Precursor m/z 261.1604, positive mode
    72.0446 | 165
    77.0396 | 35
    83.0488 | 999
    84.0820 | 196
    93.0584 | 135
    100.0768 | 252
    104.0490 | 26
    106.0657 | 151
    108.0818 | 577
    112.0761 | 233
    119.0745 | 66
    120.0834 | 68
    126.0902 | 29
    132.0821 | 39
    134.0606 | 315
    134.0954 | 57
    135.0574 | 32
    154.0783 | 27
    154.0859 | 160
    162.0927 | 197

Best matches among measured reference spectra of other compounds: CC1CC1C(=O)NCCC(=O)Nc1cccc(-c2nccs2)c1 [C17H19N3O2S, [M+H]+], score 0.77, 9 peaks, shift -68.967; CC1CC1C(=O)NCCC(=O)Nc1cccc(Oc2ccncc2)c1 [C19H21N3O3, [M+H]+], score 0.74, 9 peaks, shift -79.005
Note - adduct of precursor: [M+H]+
Candidate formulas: C8H20N8S (-0.2 ppm), C15H20N2O2 (+2.5 ppm), C14H25ClO2 (-4.6 ppm), C10H21ClN6 (+5.8 ppm); 8 CHNOPSFCl formulas within 10 ppm
Write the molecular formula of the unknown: C15H20N2O2
Assigned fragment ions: 162.0927 C10H12NO+; 134.0606 C8H8NO+; 112.0761 C6H10NO+; 108.0818 C7H10N+; 100.0768 C5H10NO+; 84.0820 C5H10N+; 83.0488 C5H7O+; 72.0446 C3H6NO+
Top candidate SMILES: CN(C(=O)CCNC(=O)C1CCC1)c1ccccc1
Name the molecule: 3-(cyclobutylformamido)-N-methyl-N-phenylpropanamide
Instrument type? Bruker timsTOF Pro 2
CE: 40 eV
Collision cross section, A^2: 164.2
